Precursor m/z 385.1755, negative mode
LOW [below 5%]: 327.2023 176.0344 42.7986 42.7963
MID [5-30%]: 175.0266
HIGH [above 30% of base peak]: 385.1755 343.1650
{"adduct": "[M-H]-", "neutral_mass": "386.1842", "candidate_formulas": "C22H27FN2OS (-0.1 ppm), C15H35N2O3PS2 (+0.3 ppm), C14H31FN4O3S2 (+1.6 ppm), C21H26N2O5 (-3.6 ppm), C17H30N4O2S2 (+4.6 ppm); 44 CHNOPSFCl formulas within 5 ppm", "formula": "C21H26N2O5", "fragments": "343.1650 C19H23N2O4-, 175.0266 C9H5NO3-", "class": "Organoheterocyclic compounds > Benzoxazines > Benzoxazinones", "smiles": "CC(C)(Cc1ccc(OC)cc1)NCC(O)c1cc(O)cc2c1OCC(=O)N2", "name": "Olodaterol", "instrument": "Orbitrap ID-X", "collision_energy": "20% (normalized)"}
